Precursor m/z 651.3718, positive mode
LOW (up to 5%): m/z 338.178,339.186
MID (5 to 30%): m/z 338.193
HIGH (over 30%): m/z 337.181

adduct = [2M+Na]+
formula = C15H24F2N4O
rdbe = 5
instrument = Bruker timsTOF Pro 2
collision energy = 20 eV
ccs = 259.8
